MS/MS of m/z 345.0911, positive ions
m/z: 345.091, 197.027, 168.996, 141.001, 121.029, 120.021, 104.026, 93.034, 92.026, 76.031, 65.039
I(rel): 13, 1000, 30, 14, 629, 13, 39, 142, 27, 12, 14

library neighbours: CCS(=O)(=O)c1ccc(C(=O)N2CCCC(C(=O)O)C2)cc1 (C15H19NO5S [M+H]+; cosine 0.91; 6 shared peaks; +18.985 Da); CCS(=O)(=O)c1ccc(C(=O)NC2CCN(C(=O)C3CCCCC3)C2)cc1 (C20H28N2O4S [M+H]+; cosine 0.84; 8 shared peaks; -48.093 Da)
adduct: [M+H]+
formula: C17H16N2O4S
fragments: 93.034 C6H5O+
smiles: CCS(=O)(=O)c1ccc(-c2nc(-c3ccccc3OC)no2)cc1
instrument: Bruker timsTOF Pro 2
collision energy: 20/40/60 eV combined
ccs: 182.9
